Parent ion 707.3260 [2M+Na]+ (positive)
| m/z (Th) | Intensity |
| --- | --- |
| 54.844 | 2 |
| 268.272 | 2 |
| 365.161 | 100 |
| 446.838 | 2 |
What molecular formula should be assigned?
C18H22N4O3
What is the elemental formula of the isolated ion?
C36H44N8NaO6+
Which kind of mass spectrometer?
Bruker timsTOF Pro 2
Which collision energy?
20 eV
CCS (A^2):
287.2
